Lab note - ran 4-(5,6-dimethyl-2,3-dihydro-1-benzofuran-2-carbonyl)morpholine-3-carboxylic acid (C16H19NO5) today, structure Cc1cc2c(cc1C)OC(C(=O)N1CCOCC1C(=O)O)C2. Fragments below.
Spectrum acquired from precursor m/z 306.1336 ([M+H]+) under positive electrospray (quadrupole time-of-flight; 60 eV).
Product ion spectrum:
- Dominant (above 30% of base peak): 91.056 / 119.086
- Intermediate (5-30%): 77.040 / 86.061 / 103.055 / 104.063 / 115.055 / 117.071
